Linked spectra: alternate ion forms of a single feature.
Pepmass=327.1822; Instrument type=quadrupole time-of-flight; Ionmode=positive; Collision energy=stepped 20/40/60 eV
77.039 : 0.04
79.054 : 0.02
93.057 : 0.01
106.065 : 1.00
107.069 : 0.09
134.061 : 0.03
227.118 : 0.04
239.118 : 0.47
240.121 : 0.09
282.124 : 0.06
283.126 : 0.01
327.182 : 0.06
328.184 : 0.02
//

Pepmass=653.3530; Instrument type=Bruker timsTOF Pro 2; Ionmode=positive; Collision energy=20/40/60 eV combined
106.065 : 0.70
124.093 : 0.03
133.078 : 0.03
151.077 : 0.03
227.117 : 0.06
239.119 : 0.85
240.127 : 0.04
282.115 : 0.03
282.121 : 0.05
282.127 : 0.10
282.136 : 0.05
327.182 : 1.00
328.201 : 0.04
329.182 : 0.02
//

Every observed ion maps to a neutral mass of 326.1749 from 327.1822 as [M+H]+, 326.1729 from 653.3530 as [2M+H]+.
FORMULA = C18H22N4O2
FRAGMENTS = from the [M+H]+ precursor, 282.124 C16H16N3O2+, 239.118 C15H15N2O+, 227.118 C14H15N2O+, 106.065 C7H8N+, 77.039 C6H5+
SMILES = CCNC(=O)NCc1ccc(NC(=O)CCc2cccnc2)cc1
